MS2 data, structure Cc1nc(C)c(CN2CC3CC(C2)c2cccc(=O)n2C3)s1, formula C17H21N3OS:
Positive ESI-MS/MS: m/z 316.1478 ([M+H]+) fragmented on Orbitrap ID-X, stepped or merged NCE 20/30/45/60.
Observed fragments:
above 30% of base peak: 126.037; 167.064; 191.118; 316.148 | 5-30%: 44.049; 85.010; 105.070; 113.016; 139.032; 148.076; 184.090 | below 5%: 44.979; 58.065; 67.054
